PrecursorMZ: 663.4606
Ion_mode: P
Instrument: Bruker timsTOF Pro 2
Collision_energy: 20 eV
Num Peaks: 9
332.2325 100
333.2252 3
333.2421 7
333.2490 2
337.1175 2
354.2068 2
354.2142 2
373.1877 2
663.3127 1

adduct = [2M+H]+
neutral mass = 331.2260
formula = C19H29N3O2
fragments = 332.2325 C19H30N3O2+
rdbe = 7
